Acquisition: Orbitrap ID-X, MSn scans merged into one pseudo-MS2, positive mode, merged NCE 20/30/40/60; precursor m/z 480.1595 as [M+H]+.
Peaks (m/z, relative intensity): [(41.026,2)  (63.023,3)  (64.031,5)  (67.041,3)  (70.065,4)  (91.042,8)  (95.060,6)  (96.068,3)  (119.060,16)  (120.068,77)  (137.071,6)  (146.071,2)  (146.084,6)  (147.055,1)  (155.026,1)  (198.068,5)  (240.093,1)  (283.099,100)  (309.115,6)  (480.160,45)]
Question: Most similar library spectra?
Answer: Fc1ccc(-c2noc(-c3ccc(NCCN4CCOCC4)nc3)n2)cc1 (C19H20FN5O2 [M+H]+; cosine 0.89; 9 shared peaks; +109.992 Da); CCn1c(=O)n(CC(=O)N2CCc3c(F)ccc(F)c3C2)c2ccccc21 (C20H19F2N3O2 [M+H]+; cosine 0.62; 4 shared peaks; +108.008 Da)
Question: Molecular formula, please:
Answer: C25H23ClFN5O2
Question: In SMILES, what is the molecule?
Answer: Fc1cccc(-c2noc(-c3ccc(N4CCN(CCOc5ccc(Cl)cc5)CC4)nc3)n2)c1
